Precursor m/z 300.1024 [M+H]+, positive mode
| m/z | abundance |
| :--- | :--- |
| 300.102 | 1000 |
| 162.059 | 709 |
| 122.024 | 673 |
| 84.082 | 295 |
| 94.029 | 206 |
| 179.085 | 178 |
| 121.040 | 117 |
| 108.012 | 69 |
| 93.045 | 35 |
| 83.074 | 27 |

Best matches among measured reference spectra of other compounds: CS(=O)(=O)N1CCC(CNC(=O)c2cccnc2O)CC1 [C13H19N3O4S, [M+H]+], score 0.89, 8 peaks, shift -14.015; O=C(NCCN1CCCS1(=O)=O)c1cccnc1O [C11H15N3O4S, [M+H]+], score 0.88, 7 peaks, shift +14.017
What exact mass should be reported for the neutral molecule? 299.0940
Which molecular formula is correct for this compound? C12H17N3O4S
Assigned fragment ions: 162.059 C6H12NO2S+, 122.024 C6H4NO2+, 84.082 C5H10N+
Fragment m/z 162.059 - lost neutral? C6H6N2O2
What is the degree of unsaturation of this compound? 6
Functional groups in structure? amide; sulfonamide; pyridine; piperidine
Translate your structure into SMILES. CS(=O)(=O)N1CCCC(NC(=O)c2cccnc2O)C1
Chemical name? 2-hydroxy-N-(1-methanesulfonylpiperidin-3-yl)pyridine-3-carboxamide
Instrument: Bruker timsTOF Pro 2
Energy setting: 20/40/60 eV combined
CCS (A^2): 164.7
